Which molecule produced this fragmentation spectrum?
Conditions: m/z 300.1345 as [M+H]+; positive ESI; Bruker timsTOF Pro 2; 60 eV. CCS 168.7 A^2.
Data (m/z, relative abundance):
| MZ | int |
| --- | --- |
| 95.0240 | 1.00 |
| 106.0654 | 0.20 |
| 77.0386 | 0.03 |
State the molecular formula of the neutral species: C16H17N3O3. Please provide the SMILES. O=C(O)Cc1ccc(NC(=O)c2cnn(CC3CC3)c2)cc1.
